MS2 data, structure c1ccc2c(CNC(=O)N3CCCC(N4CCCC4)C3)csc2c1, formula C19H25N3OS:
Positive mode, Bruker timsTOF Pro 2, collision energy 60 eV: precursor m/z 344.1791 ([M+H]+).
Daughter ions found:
over 30%: 84.0808 [C5H10N+]	147.0267 [C9H7S+]
5 to 30%: 149.0231
up to 5%: 82.0656 [C5H8N+]	103.0546	112.0759 [C6H10NO+]
CCS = 174.1
